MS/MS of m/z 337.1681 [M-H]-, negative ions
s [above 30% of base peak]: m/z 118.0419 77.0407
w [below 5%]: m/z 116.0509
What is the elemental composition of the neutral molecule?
C19H22N4O2
Major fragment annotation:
118.0419 C6H4N3-, 116.0509 C8H6N-, 77.0407 C6H5-
Predicted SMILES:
CC(C)OCc1ccc(CNC(=O)Cn2nnc3ccccc32)cc1
Instrument:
Bruker timsTOF Pro 2
Which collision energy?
60 eV
Collision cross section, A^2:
189.7
